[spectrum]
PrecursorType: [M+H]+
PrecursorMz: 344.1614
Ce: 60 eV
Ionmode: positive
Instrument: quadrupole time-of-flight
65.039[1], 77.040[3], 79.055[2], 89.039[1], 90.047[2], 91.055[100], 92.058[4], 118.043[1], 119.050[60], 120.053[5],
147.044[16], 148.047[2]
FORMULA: C18H21N3O4
GROUPS: amide; alcohol; benzene ring
SMILES: Cc1noc(C2CC(O)C(CNC(=O)c3ccc4c(c3)COC4)C2)n1
